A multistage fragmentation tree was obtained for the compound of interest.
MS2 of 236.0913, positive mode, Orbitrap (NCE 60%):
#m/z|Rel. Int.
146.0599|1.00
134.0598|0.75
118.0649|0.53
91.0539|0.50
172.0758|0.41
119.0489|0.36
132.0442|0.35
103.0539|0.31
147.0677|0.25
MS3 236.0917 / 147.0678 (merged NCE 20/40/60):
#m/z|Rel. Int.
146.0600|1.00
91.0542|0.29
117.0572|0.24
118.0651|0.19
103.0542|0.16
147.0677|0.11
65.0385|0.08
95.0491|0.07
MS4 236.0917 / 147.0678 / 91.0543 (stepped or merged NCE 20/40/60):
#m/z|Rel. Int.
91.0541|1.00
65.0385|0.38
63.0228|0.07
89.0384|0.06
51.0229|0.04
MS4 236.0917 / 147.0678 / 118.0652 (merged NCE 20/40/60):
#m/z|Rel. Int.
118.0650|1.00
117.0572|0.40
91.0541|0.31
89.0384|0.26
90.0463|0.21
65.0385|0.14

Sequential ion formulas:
C12H14NO4+, minus C3H5O3 gives C9H9NO+, minus C2H2NO gives C7H7+
C12H14NO4+, minus C3H5O3 gives C9H9NO+, minus CHO gives C8H8N+
Q: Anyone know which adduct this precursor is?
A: [M+H]+
Q: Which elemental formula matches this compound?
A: C12H13NO4
Q: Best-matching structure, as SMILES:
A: CC(O)(CN1Cc2ccccc2C1=O)C(=O)O
